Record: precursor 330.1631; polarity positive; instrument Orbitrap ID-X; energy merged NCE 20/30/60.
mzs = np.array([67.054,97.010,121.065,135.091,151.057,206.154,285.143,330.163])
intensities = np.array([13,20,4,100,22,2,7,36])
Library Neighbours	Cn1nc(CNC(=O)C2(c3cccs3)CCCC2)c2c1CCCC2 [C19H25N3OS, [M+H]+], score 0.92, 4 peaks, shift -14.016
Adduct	[M+H]+
Formula	C18H23N3OS
Fragments	151.057 C9H11S+, 135.091 C8H11N2+, 97.010 C5H5S+
Smiles	Cn1nc(CNC(=O)C2(c3cccs3)CCCC2)cc1C1CC1
